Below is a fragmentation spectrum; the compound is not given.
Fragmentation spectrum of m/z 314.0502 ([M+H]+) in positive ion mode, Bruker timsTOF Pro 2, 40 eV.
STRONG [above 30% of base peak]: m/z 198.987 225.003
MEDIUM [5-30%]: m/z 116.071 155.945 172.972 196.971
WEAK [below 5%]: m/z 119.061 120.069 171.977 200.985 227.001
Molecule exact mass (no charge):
313.0426
What's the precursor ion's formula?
C12H17BrN3O2+
Assign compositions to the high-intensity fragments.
225.003 C9H10BrN2+; 198.987 C7H8BrN2+; 155.945 C5H3BrN+
Determine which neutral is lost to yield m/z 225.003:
C3H7NO2
Assigned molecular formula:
C12H16BrN3O2
Record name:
2-[4-(5-bromopyridin-2-yl)piperazin-1-yl]propanoic acid
In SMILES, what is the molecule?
CC(C(=O)O)N1CCN(c2ccc(Br)cn2)CC1
